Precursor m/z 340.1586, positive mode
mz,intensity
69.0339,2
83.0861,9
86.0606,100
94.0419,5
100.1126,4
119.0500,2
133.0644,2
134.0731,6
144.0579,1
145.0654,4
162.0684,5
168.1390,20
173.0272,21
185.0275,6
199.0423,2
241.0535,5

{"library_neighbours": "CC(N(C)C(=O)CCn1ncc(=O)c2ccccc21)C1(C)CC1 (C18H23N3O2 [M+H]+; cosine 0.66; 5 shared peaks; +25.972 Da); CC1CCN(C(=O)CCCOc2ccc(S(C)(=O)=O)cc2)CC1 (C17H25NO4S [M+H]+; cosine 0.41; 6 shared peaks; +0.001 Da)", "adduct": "[M+H]+", "candidate_formulas": "C18H21N5S (-1.3 ppm), C17H25NO4S (+2.6 ppm), C15H27F2NOS2 (+3.3 ppm), C16H28Cl2FNO (-5.5 ppm), C14H27Cl2N3O2 (+9.7 ppm); 42 CHNOPSFCl formulas within 10 ppm", "formula": "C17H25NO4S", "smiles": "O=S(C)(=O)c1ccc(OCCCC(=O)NC2CCCCC2)cc1", "name": "N-cyclohexyl-4-(4-methanesulfonylphenoxy)butanamide", "instrument": "Bruker timsTOF Pro 2", "collision_energy": "40 eV", "ccs": "192.8"}
